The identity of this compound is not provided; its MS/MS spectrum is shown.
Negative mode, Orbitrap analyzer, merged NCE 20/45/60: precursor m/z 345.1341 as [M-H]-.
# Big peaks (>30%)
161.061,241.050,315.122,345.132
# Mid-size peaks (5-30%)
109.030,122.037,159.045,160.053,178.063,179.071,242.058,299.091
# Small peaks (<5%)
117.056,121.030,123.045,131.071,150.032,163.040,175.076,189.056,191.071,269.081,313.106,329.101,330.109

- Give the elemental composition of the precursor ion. C19H21O6-
- Peak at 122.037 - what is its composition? C7H6O2-
- Neutral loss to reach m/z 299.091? C2H6O
- What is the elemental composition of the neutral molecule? C19H22O6
- Unsaturation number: 9
- Assigned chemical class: Tetrahydrofuran lignans
- Translate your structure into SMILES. C(O)C1C(Cc2ccc(O)c(OC)c2)COC1c1ccc(O)c(O)c1
- Best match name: Taxiresinol
